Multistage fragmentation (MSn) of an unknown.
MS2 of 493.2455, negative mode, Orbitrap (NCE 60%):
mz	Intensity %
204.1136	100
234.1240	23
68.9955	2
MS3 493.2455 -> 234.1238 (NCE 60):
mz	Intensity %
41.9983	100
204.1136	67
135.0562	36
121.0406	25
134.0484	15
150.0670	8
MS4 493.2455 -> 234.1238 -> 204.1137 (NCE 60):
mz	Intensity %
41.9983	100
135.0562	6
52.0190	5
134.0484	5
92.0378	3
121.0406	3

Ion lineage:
C27H33N4O5- -(C15H17NO3)-> C12H16N3O2- -(CH2O)-> C11H14N3O-
Q: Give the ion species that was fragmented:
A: [M-H]-
Q: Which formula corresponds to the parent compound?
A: C27H34N4O5
Q: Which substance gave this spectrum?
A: NVP-TNKS656
Q: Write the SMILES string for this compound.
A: COc1ccc(C(=O)C2CCN(CC(=O)N(Cc3nc4c(c(=O)[nH]3)COCC4)CC3CC3)CC2)cc1
